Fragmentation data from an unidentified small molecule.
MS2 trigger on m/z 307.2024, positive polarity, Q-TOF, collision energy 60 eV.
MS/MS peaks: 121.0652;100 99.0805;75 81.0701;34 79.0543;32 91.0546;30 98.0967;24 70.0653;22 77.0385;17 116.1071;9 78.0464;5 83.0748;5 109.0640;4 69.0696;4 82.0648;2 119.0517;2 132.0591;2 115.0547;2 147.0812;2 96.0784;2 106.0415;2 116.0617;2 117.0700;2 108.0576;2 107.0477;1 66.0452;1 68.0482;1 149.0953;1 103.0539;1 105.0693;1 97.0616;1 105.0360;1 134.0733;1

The [M+H]+ assignment implies a neutral mass of 307.2024 - 1.0073 = 306.1951 Da.
Formula: C17H26N2O3, +2.6 ppm, RDBE 6 (one of 14 candidates at 10 ppm).
Main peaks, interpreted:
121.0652 C8H9O+, loss of C9H18N2O2; methoxybenzyl
99.0805 C6H11O+, loss of C11H16N2O2
91.0546 C7H7+, loss of C10H20N2O3; benzyl/tropylium
81.0701 C6H9+, loss of C11H18N2O3
79.0543 C6H7+, loss of C11H20N2O3
Bond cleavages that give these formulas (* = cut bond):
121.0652 *Cc1ccc(OC)cc1
99.0805 *C(C)C1CCCO1
91.0546 *Cc1ccc(*)cc1
79.0543 *c1ccc(*)cc1
The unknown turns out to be 1-[3-(4-methoxyphenyl)propyl]-3-[1-(oxolan-2-yl)ethyl]urea; its formula is C17H26N2O3 and its SMILES is COc1ccc(CCCNC(=O)NC(C)C2CCCO2)cc1.
